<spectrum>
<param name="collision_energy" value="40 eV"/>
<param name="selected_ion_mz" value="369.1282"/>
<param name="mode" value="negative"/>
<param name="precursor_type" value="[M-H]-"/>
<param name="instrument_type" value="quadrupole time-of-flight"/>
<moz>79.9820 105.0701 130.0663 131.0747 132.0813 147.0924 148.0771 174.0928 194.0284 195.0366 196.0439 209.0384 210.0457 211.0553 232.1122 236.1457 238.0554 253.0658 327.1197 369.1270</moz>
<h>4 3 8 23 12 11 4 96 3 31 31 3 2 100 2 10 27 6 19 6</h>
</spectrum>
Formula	C20H22N2O3S
Smiles	CC(=O)N1CCCc2ccc(S(=O)(=O)NCC3Cc4ccccc43)cc21
